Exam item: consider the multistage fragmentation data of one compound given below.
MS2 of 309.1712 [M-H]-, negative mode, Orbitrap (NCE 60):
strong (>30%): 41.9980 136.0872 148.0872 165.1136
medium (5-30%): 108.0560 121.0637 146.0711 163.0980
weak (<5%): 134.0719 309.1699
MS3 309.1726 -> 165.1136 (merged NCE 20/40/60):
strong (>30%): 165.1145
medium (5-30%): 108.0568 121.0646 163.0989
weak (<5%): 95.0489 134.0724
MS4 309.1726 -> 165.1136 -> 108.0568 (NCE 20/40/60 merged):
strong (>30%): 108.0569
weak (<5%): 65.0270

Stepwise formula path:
C18H21N4O- -(C10H8O)-> C8H13N4- -(C3H7N)-> C5H6N3-
FORMULA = C18H22N4O
SMILES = Cc1nc(C2CCN(C(=O)C3(c4ccccc4)CC3)CC2)n[nH]1
